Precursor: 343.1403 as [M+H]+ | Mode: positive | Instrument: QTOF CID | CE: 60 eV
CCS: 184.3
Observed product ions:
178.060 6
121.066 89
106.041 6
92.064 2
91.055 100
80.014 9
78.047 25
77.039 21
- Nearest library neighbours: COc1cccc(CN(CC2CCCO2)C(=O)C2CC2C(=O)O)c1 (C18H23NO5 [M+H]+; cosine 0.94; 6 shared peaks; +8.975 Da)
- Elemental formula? C17H18N4O4
- Formula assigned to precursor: C17H19N4O4+
- Label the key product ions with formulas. 178.060 C8H8N3O2+; 121.066 C8H9O+; 106.041 C5H4N3+; 91.055 C7H7+; 78.047 C6H6+; 77.039 C6H5+
- Which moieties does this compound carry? amide; methoxy; nitrile; benzene ring; pyrimidine
- Molecular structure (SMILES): COc1cccc(CNC(=O)Cn2c(=O)c(C#N)c(C)n(C)c2=O)c1
